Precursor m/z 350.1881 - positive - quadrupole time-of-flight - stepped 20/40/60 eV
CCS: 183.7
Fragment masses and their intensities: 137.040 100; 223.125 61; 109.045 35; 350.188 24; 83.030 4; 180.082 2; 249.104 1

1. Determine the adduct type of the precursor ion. [M+H]+
2. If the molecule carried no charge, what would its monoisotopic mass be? 349.1802
3. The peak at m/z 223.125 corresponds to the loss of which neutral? C6H9NO2
4. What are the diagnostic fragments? 109.045 = fluorobenzyl
5. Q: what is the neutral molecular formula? C18H24FN3O3
6. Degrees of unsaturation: 8
7. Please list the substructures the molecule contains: amide; urea; benzene ring; piperazine; aryl fluoride
8. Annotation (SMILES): Cc1ccc(C(=O)N2CCN(C(=O)NCC3CCCO3)CC2)cc1F
